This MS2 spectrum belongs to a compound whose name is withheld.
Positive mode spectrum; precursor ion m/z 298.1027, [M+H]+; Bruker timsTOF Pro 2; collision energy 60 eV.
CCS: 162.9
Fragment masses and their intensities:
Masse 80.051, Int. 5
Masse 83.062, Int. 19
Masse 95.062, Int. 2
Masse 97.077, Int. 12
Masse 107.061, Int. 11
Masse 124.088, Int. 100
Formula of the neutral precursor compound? C13H16FN3O2S. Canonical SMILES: c1(F)ccc(S(=O)(=O)Nc2c(C)c(C)nn2C)c(C)c1.
